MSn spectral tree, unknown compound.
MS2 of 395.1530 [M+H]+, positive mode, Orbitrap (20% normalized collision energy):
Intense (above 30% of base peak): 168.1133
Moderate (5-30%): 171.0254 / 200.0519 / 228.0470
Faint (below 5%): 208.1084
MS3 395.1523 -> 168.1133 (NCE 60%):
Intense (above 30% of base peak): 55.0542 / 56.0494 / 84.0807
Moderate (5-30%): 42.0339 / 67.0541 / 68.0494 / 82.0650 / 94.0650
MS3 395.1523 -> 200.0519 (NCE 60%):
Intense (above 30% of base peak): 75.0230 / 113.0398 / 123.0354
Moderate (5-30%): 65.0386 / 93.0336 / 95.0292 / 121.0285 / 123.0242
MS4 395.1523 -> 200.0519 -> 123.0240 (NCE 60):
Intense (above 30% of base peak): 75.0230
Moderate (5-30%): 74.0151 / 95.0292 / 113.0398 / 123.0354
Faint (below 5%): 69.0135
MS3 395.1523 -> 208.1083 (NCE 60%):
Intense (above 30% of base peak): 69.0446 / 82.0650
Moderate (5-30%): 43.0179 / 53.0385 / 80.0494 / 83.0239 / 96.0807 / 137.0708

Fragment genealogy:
C18H21F2N4O4+ -(C10H7F2NO3)-> C8H14N3O+
C18H21F2N4O4+ -(C9H13N3O2)-> C9H8F2NO2+ -(C2H4FNO)-> C7H4FO+
C18H21F2N4O4+ -(C8H7F2NO2)-> C10H14N3O2+
Formula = C18H20F2N4O4
Smiles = Cc1noc(C2CCN(C(=O)CNC(=O)c3ccccc3OC(F)F)CC2)n1
